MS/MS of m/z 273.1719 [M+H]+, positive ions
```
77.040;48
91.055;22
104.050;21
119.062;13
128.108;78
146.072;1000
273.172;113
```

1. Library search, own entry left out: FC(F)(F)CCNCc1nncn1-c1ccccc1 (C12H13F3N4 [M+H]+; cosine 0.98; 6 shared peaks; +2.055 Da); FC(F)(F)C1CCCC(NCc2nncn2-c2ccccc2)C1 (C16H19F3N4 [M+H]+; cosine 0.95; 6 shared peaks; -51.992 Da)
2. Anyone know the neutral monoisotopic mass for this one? 272.1637
3. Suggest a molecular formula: C15H20N4O
4. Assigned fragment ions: 146.072 C8H8N3+; 128.108 C7H14NO+; 77.040 C6H5+
5. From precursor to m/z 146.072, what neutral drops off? C7H13NO
6. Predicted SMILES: CC1(C)COCC1NCc1nncn1-c1ccccc1
7. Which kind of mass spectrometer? Bruker timsTOF Pro 2
8. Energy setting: stepped 20/40/60 eV
9. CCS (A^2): 164.6
